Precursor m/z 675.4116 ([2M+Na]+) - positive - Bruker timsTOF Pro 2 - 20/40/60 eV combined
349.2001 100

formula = C19H26N4O
